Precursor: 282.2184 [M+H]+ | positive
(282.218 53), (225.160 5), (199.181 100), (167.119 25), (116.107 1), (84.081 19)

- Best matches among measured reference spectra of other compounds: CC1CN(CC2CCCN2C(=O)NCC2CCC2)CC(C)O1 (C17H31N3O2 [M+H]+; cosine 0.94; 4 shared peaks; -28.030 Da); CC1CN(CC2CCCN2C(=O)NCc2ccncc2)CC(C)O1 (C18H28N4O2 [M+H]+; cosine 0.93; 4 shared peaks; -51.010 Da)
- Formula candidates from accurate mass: C15H27N3O2 (+2.8 ppm), C10H28ClN7 (+5.9 ppm), C8H24FN9O (+8.3 ppm); 5 CHNOPSFCl formulas within 10 ppm
- What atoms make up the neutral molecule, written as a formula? C15H27N3O2
- Structure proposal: CC1CN(CC2CCCN2C(=O)NC2CC2)CC(C)O1
- Instrument: Bruker timsTOF Pro 2
- Energy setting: 20 eV
- CCS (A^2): 168.4
